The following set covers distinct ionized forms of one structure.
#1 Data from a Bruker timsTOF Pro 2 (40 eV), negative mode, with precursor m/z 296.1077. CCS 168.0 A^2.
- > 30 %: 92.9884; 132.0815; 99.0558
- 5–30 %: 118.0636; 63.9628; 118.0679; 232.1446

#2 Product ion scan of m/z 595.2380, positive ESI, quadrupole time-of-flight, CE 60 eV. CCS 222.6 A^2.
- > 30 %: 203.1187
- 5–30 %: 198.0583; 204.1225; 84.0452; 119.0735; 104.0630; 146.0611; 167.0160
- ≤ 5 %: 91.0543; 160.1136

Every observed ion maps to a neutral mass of 297.1150 from 296.1077 as [M-H]-, 297.1154 from 595.2380 as [2M+H]+.
- Identify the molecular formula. C13H19N3O3S
- Key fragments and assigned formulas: from the [M-H]- precursor, 132.0815 C9H10N-, 118.0679 C8H8N-, 99.0558 C4H7N2O-, 92.9884 CH3NO2S-, 63.9628 O2S-
- Translate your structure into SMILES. CNS(=O)(=O)Cc1ccc(CNC(=O)N2CCC2)cc1
